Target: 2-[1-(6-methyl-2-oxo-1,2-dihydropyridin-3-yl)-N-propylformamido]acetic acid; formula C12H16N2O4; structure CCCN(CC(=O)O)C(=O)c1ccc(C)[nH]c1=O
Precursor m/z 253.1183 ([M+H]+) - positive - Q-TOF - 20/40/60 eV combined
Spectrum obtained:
72.081 4
80.049 12
108.045 14
136.040 100
154.050 8
CCS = 154.0
